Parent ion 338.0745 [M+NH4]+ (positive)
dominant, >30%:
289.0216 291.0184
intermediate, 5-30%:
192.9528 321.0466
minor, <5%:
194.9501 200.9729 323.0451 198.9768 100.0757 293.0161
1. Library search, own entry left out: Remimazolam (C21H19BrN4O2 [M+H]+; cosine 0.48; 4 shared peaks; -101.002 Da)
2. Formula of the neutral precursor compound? C12H14ClFN2O3S
3. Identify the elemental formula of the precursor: C12H18ClFN3O3S+
4. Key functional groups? methoxy; nitrile; sulfonamide; benzene ring; aryl fluoride; aryl chloride
5. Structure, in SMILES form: O=S(=O)(c1cccc(Cl)c1F)N(CCC#N)CCOC
6. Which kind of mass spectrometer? Bruker timsTOF Pro 2
7. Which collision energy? 20 eV
8. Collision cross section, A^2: 171.0
